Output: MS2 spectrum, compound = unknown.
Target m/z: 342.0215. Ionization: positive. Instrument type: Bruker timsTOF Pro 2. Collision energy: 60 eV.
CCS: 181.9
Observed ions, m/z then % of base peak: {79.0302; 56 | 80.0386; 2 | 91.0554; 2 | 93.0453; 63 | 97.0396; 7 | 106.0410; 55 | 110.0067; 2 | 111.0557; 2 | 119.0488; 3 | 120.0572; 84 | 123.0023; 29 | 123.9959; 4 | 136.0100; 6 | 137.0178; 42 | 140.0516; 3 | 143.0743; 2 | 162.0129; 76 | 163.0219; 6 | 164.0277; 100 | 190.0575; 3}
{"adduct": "[M+H]+", "formula": "C15H8ClN5OS", "smiles": "N#Cc1ccc(NC(=O)c2cnc(-c3ncccn3)s2)cc1Cl"}
